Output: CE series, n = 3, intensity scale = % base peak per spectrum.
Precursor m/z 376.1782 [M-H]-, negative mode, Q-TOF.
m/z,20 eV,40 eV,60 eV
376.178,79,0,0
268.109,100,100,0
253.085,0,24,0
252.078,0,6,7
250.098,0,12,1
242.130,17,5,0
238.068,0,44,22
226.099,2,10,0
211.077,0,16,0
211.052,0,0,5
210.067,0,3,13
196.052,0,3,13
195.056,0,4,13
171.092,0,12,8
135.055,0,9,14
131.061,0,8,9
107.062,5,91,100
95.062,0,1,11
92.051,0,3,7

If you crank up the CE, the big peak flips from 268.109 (C15H14N3O2-) to 107.062 (C6H7N2-).
FORMULA	C21H23N5O2
SMILES	c1(NC(=O)CN(C)C(=O)c2c(C)nn(-c3ccccc3)c2C)cc(C)ccn1
NAME	2-[1-(3,5-dimethyl-1-phenyl-1H-pyrazol-4-yl)-N-methylformamido]-N-(4-methylpyridin-2-yl)acetamide
